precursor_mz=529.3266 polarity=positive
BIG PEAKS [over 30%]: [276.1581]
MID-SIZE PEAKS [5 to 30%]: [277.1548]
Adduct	[2M+Na]+
Formula	C14H23NO3
Instrument	Bruker timsTOF Pro 2
Collision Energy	stepped 20/40/60 eV
Ccs	233.0
